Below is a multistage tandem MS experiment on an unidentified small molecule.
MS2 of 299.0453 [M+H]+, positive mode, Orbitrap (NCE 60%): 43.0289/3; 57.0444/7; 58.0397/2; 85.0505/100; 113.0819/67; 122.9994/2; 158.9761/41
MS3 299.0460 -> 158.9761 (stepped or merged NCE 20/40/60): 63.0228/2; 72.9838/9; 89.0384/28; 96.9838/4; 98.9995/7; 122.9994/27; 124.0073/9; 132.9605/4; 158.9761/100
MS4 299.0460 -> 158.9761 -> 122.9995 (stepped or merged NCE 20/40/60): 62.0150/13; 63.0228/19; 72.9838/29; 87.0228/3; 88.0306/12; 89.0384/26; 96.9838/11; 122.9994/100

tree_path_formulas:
C12H13Cl2N4O+ -(C5H8N4O)-> C7H5Cl2+ -(ClH)-> C7H4Cl+
{"formula": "C12H12Cl2N4O", "smiles": "CCn1cnnc1NC(=O)Cc1ccc(Cl)c(Cl)c1"}
